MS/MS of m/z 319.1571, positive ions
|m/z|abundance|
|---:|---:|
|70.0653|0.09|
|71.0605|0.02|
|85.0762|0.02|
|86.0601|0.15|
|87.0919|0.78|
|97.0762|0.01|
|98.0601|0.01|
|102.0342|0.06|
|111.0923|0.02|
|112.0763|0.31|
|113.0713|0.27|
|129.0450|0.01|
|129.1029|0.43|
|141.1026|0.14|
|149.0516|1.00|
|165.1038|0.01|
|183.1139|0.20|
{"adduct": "[M+H]+", "formula": "C16H19FN4O2", "fragments": "183.1139 C9H15N2O2+, 149.0516 C8H6FN2+, 141.1026 C7H13N2O+, 129.1029 C6H13N2O+, 113.0713 C5H9N2O+, 112.0763 C6H10NO+, 87.0919 C4H11N2+, 86.0601 C4H8NO+", "rdbe": "9", "groups": "amide; aniline nitrogen; nitrile; benzene ring; piperazine; aryl fluoride", "smiles": "CC(=O)N1CCN(C(=O)CCNc2ccc(C#N)cc2F)CC1", "instrument": "Bruker timsTOF Pro 2", "collision_energy": "40 eV", "ccs": "171.2"}
